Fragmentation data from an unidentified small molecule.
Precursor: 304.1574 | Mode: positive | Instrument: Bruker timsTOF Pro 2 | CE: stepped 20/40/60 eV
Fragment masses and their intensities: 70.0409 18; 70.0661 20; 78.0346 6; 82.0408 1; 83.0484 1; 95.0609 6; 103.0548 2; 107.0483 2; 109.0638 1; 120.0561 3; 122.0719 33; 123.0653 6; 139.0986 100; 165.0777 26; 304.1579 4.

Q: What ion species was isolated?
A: [M+H]+
Q: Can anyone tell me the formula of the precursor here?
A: C15H19FN5O+
Q: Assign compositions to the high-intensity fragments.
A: 165.0777 C7H9N4O+, 123.0653 C5H7N4+, 95.0609 C5H7N2+, 70.0661 C4H8N+, 70.0409 C2H4N3+
Q: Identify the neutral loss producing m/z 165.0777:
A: C8H10FN
Q: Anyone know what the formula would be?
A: C15H18FN5O
Q: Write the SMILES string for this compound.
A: O=C(NCCc1ccc(F)cc1)N1CCCC1c1nc[nH]n1
Q: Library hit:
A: (2R)-N-[2-(4-fluorophenyl)ethyl]-2-(1H-1,2,4-triazol-3-yl)pyrrolidine-1-carboxamide
